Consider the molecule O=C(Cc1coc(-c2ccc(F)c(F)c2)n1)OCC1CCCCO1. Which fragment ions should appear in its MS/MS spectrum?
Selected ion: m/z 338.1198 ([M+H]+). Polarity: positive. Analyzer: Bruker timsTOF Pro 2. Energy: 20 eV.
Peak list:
338.1200 0.93 C17H18F2NO4+
240.0468 0.21 C11H8F2NO3+
222.0365 0.21 C11H6F2NO2+
194.0419 0.18 C10H6F2NO+
99.0807 1.00 C6H11O+
81.0699 0.59 C6H9+
79.0542 0.05 C6H7+
